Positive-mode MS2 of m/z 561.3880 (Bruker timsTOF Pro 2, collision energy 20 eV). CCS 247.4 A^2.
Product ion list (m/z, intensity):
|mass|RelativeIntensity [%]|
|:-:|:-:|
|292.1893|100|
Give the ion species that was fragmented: [2M+Na]+. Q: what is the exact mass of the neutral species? 269.1991. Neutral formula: C15H27NO3.
